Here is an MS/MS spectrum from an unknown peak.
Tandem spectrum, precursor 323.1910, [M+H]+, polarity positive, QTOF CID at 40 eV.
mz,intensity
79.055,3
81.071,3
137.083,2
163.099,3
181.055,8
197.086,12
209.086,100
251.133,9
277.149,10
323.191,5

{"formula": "C16H26N4OS", "smiles": "c1c(NCCC2CC(OCC)C2)ncnc1N1CCSCC1"}
